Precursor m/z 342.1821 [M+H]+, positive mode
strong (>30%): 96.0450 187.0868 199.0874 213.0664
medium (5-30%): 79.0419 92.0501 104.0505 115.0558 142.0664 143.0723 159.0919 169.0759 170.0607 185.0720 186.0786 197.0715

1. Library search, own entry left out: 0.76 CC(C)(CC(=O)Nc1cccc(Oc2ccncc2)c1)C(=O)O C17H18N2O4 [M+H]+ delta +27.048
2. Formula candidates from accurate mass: C12H23N9OS (+0.6 ppm), C11H25ClFN7O2 (+1.7 ppm), C19H23N3O3 (+2.6 ppm); 41 CHNOPSFCl formulas within 10 ppm
3. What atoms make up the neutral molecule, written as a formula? C19H23N3O3
4. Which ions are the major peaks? 199.0874 C12H11N2O+; 187.0868 C11H11N2O+; 96.0450 C5H6NO+
5. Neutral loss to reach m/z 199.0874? C7H13NO2
6. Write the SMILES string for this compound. CC(C)(C)CC(=O)NCC(=O)Nc1cccc(Oc2ccncc2)c1
7. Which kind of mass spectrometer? Bruker timsTOF Pro 2
8. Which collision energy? 60 eV
9. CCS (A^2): 196.2
